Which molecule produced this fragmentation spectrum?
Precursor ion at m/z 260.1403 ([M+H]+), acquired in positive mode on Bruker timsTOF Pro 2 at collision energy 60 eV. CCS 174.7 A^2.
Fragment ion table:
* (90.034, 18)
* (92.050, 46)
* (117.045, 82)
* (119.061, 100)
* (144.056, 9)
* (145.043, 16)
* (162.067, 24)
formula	C14H17N3O2
smiles	O=C(NC1CCC(O)CC1)c1ccc2[nH]cnc2c1
